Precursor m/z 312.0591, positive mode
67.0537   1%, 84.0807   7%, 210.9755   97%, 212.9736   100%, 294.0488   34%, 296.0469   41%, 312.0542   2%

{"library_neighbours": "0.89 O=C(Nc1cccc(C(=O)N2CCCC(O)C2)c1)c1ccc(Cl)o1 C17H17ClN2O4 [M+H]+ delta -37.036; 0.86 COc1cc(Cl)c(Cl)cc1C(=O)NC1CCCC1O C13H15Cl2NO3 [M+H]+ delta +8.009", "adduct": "[M+H]+", "neutral_mass": "311.0521", "formula": "C14H18BrNO2", "smiles": "Cc1cc(C(=O)NCC2(O)CCC2)c(C)cc1Br", "instrument": "Bruker timsTOF Pro 2", "collision_energy": "20 eV", "ccs": "165.8"}
